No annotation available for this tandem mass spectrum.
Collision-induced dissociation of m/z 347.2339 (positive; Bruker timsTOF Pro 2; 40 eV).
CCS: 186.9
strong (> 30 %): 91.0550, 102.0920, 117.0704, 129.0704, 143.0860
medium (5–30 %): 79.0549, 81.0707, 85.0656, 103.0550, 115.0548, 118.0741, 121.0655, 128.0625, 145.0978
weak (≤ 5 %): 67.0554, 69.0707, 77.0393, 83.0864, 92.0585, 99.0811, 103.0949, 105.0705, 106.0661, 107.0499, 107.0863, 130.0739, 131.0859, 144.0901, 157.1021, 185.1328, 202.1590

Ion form [M+H]+; neutral M computed as 347.2339 - 1.0073 = 346.2266.
Got 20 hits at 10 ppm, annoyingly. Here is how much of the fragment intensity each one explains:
C20H30N2O3 +2.8 ppm, 99%
C18H27FN6 -4.3 ppm, 74%
C25H30O -8.8 ppm, 81%
Note: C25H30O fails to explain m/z 102.0920, but C20H30N2O3 accounts for it as C5H12NO+.
Fragment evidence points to C20H30N2O3; deviation +2.8 ppm, 7 rings plus double bonds.
Product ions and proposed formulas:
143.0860 C11H11+, loss of C9H20N2O3
129.0704 C10H9+, loss of C10H22N2O3
117.0704 C9H9+, loss of C11H22N2O3
102.0920 C5H12NO+, loss of C15H19NO2
91.0550 C7H7+, loss of C13H24N2O3; benzyl/tropylium
Assign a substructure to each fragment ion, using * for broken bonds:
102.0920 *NC1CCOCC1
91.0550 *C(*)c1ccccc1
Verdict: O=C(NC1CCOCC1)NC(c1ccccc1)C1(CO)CCCCC1 (formula C20H30N2O3).
